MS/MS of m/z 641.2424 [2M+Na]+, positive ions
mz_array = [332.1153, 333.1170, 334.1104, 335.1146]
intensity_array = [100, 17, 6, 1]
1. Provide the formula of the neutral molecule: C13H19N5O2S
2. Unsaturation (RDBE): 7
3. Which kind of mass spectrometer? Bruker timsTOF Pro 2
4. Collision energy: 40 eV
5. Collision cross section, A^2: 250.5
